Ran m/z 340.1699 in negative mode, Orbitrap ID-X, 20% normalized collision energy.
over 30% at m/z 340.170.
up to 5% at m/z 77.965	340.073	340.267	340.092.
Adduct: [M-H]-
Formula: C16H27N3O3S
Smiles: C1C2CC3(C)CC1CC(C(=O)N1CCN(S(N)(=O)=O)CC1)(C2)C3
